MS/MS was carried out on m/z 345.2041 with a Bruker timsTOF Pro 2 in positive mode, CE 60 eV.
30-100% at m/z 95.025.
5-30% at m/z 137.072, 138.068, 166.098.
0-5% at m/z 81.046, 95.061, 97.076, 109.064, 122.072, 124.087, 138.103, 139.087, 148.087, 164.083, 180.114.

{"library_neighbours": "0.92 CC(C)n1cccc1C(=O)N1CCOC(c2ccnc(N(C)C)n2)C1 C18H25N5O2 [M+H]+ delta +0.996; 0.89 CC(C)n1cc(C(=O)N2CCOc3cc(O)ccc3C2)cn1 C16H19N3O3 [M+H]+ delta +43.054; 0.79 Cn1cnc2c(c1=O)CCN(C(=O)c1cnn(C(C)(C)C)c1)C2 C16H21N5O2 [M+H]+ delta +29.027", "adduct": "[M+H]+", "candidate_formulas": "C9H26ClFN10O (+1.3 ppm), C17H24N6O2 (+2.2 ppm), C16H29ClN4O2 (-3.1 ppm), C18H29FO5 (-8.9 ppm); 38 CHNOPSFCl formulas within 10 ppm", "formula": "C17H24N6O2", "groups": "amide; morpholine; pyrazole; pyrimidine", "smiles": "CCCn1cc(C(=O)N2CCOC(c3ccnc(N(C)C)n3)C2)cn1"}
